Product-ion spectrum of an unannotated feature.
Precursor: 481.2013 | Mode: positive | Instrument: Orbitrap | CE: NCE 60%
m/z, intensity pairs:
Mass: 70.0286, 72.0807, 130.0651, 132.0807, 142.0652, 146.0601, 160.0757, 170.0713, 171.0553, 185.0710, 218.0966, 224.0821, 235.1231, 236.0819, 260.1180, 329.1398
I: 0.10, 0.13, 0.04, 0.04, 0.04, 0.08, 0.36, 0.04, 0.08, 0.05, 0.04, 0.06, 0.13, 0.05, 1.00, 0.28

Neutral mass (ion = [M+H]+): 481.2013 - 1.0073 = 480.1940 Da.
Formula: C24H28N6O3S, -0.7 ppm, RDBE 14 (one of 142 candidates at 5 ppm).
Product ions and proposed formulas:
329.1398 C20H17N4O+, loss of C4H12N2O2S
224.0821 C13H10N3O+, loss of C11H19N3O2S
185.0710 C11H9N2O+, loss of C13H20N4O2S
171.0553 C10H7N2O+, loss of C14H22N4O2S
170.0713 C10H8N3+, loss of C14H21N3O3S
146.0601 C9H8NO+, loss of C15H21N5O2S
132.0807 C9H10N+, loss of C15H19N5O3S
130.0651 C9H8N+, loss of C15H21N5O3S
72.0807 C4H10N+, loss of C20H19N5O3S
Fragment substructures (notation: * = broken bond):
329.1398 *Cc1cccc(Nc2nccc(Oc3ccc4[nH]c(C)cc4c3)n2)c1
224.0821 *c1nccc(Oc2ccc3[nH]c(C)cc3c2)n1
170.0713 *c1cccc(Nc2nccc(*)n2)c1
146.0601 *Oc1ccc2[nH]c(C)cc2c1
Assigned: Sulfatinib / C24H28N6O3S / Cc1cc2cc(Oc3ccnc(Nc4cccc(CS(=O)(=O)NCCN(C)C)c4)n3)ccc2[nH]1
